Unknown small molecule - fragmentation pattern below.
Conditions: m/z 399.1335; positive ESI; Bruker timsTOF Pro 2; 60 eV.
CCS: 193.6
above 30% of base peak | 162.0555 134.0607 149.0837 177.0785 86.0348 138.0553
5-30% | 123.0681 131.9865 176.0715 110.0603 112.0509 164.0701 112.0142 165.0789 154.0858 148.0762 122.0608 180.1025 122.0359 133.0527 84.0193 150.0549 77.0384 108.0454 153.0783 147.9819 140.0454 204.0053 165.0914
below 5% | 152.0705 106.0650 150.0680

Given [M+H]+, one obtains M = 399.1335 - 1.0073 = 398.1262 Da.
Mass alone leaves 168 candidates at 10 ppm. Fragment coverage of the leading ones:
C12H18F4N8OS +0.5 ppm, 100%
C16H22N4O6S +0.5 ppm, 100%
C19H19ClN6O2 +1.1 ppm, 100%
C15H20FN6O4P -1.4 ppm, 100%
C18H19N6O3P +1.5 ppm, 100%
Fragment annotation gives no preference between C16H22N4O6S and C19H19ClN6O2; C16H22N4O6S is the formula (+0.5 ppm, RDBE 8).
Here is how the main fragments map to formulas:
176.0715 C10H10NO2+, loss of C6H13N3O4S
162.0555 C9H8NO2+, loss of C7H15N3O4S
138.0553 C7H8NO2+, loss of C9H15N3O4S
134.0607 C8H8NO+, loss of C8H15N3O5S
131.9865 C2H2N3O2S+, loss of C14H21NO4
110.0603 C6H8NO+, loss of C10H15N3O5S
86.0348 C2H4N3O+, loss of C14H19NO5S
Substructures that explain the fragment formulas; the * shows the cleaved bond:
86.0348 *c1nnc(O)n1*
Final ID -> CCCn1c(O)nnc1S(=O)(=O)C(C)C(=O)Nc1ccc(OC)c(OC)c1 | C16H22N4O6S
